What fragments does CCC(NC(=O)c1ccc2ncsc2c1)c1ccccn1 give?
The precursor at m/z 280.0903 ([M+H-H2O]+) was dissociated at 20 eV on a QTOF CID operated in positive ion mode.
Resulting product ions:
77.037 6 C6H5+
94.066 10 C6H8N+
95.061 18
120.080 100 C8H10N+
280.088 5 C16H14N3S+
CCS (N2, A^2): 164.7
